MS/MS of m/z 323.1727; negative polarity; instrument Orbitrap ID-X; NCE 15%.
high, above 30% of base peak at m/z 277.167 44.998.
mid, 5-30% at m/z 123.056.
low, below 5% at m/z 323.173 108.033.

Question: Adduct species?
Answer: [M+HCOO]-
Question: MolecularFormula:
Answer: C14H22N4O2
Question: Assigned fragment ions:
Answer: 277.167 C14H21N4O2-; 123.056 C6H7N2O-
Question: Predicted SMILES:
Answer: COc1ccc(NC(=O)NCC2CCN(C)CC2)cn1
